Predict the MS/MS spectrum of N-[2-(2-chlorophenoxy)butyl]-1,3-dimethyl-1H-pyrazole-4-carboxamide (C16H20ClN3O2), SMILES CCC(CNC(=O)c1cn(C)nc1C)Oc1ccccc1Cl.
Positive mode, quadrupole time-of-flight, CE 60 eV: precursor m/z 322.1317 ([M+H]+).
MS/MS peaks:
m/z (Th),I,label
81.0443,3,C4H5N2+
82.0287,9,
95.0608,7,C5H7N2+
96.0686,13,C5H8N2+
97.0759,5,C5H9N2+
109.0405,2,C5H5N2O+
122.0716,4,C6H8N3+
123.0558,100,C6H7N2O+
123.0920,2,
Ion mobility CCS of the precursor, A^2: 177.0
